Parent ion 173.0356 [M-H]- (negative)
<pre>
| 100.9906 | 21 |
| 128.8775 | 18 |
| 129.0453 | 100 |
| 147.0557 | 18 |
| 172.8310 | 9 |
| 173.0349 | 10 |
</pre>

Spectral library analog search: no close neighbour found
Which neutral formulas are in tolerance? C9H6N2O2 (-0.3 ppm), C6H10ClF3 (+3.2 ppm), C4H7ClN6 (+4.6 ppm)
Molecular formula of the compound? C9H6N2O2
What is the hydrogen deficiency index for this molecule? 8
Structure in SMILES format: O=C(O)c1ccnc2ccncc12
Instrument: Orbitrap ID-X
Energy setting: stepped or merged NCE 15/20/60
